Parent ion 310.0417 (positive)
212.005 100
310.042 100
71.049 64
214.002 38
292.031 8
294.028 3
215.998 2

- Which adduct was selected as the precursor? [M+H]+
- Chemical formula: C13H12ClN3O2S
- Any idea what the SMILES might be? O=C(Nc1nsc(-c2ccccc2Cl)n1)C1CCCO1
- Instrument: Bruker timsTOF Pro 2
- Energy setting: 20 eV
- CCS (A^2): 164.9
